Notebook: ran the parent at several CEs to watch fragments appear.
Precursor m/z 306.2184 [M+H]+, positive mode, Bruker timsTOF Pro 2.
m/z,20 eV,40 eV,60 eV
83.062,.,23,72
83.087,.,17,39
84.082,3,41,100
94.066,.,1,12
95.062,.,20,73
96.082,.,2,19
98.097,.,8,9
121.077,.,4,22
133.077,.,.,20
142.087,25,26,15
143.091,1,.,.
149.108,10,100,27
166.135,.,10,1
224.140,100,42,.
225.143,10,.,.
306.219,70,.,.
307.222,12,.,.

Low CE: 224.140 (C11H18N3O2+) most intense. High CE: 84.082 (C5H10N+) most intense.
Question: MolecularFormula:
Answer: C17H27N3O2
Question: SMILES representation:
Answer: Cn1nccc1C1CCCCN1C(=O)COC1CCCCC1
